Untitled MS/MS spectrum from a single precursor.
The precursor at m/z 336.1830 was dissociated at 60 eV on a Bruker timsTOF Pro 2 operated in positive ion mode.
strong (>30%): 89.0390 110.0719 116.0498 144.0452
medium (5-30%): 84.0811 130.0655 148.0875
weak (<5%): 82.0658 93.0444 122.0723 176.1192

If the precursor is [M+H]+, then M = 336.1830 - 1.0073 = 335.1757 Da.
Searched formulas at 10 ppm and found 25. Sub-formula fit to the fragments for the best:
C16H22FN5O2 -0.1 ppm, 100%
C17H26N3O2P -1.6 ppm, 100%
C18H26ClN3O -2.1 ppm, 100%
C19H21N5O +3.3 ppm, 100%
Result: C19H21N5O (+3.3 ppm, RDBE 12). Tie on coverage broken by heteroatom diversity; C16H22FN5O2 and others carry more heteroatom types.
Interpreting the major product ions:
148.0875 C8H10N3+, loss of C11H12N2O
144.0452 C9H6NO+, loss of C10H16N4
122.0723 C6H8N3+, loss of C13H14N2O
116.0498 C8H6N+, loss of C11H16N4O
110.0719 C5H8N3+, loss of C14H14N2O
84.0811 C5H10N+, loss of C14H12N4O; tetrahydropyridinium (piperidine type)
Structural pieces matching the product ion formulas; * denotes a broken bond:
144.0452 *C(=O)c1cc2ccccc2[nH]1
122.0723 *C(*)Nc1ccc(C)nn1
116.0498 *c1cc2ccccc2[nH]1
110.0719 *Nc1ccc(C)nn1
What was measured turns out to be C1CN(C(=O)c2cc3ccccc3[nH]2)CCC1Nc1ccc(C)nn1, i.e. C19H21N5O.
Closely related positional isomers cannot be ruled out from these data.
